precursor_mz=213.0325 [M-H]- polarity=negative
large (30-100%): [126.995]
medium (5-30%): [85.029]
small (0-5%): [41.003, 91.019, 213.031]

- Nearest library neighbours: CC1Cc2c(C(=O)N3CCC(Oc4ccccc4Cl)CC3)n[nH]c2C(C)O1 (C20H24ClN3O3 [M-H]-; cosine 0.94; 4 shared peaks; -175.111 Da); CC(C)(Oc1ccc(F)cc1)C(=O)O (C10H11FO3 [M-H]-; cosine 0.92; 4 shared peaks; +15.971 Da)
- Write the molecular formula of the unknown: C10H11ClO3
- Annotated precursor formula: C10H10ClO3-
- Functional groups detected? carboxylic acid, benzene ring, aryl chloride
- Which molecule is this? clofibric acid
- Inferred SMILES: CC(C)(Oc1ccc(Cl)cc1)C(=O)O
- MS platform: Orbitrap ID-X, MSn scans merged into one pseudo-MS2
- Energy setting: merged NCE 15/20/40/60
